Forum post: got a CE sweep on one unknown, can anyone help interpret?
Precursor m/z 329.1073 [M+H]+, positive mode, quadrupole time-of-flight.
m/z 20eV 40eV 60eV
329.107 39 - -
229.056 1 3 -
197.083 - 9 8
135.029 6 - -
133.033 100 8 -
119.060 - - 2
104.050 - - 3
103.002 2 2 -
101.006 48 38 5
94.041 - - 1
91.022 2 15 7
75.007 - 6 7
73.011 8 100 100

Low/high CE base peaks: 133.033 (C5H9O2S+) / 73.011 (C3H5S+).
{"formula": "C16H16N4O2S", "smiles": "C(C)(CC(=O)OC)Sc1ccc2nnc(-c3ccccc3)n2n1"}
